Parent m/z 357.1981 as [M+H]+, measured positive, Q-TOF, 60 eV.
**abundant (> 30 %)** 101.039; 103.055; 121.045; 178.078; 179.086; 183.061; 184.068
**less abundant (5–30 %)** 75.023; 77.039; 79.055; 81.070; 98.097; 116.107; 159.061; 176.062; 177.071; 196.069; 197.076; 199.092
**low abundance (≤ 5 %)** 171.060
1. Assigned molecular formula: C21H25FN2O2
2. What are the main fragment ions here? 179.086 C14H11+, 178.078 C14H10+, 121.045 C8H6F+, 103.055 C8H7+, 101.039 C8H5+
3. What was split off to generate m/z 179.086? C7H15FN2O2
4. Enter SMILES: c1ccccc1CC(NC(=O)N1CCC(CO)CC1)c1ccccc1F
